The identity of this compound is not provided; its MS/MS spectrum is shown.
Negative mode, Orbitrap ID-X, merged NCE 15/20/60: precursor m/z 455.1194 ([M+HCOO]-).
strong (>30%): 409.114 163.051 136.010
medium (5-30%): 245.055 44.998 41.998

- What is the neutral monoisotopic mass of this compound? 410.1213
- Can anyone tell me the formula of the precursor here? C22H20FN4O4S-
- Product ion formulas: 409.114 C21H18FN4O2S-; 245.055 C13H10FN2S-; 163.051 C8H7N2O2-; 136.010 C6H4N2S-; 41.998 CNO-
- Determine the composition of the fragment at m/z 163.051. C8H7N2O2-
- What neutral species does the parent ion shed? CH2O2 (formic acid from the adduct) to 409.114
- Are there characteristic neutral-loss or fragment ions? 41.998 = cyanate
- MolecularFormula: C21H19FN4O2S
- IHD? 14
- Which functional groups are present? amide; benzene ring; pyridine; thiophene; pyrazole; aryl fluoride
- Structure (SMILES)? Cc1nn(Cc2ccc(F)cc2)c2sc(C(=O)NCCc3ccc(=O)[nH]c3)cc12
